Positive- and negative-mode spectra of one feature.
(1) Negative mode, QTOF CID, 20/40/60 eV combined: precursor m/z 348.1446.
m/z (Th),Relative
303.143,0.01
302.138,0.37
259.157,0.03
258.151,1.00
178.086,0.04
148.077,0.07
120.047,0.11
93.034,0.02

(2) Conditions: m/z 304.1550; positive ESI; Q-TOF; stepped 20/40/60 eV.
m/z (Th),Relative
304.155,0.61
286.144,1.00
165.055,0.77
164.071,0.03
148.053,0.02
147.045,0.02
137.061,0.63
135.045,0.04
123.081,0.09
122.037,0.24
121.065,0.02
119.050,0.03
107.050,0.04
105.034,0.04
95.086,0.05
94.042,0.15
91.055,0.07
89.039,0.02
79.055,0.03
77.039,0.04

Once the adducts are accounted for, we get 303.1464 from 348.1446 as [M+HCOO]-, 303.1477 from 304.1550 as [M+H]+.
Question: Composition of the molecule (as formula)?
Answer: C17H21NO4
Question: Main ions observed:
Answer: from the [M+H]+ precursor, 286.144 C17H20NO3+; 165.055 C9H9O3+; 137.061 C8H9O2+; 122.037 C7H6O2+; 94.042 C6H6O+
Question: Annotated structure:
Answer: COc1cc(CNC(=O)C2C3CCCCC32)ccc1C(=O)O
Question: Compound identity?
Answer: 4-[({bicyclo[4.1.0]heptan-7-yl}formamido)methyl]-2-methoxybenzoic acid
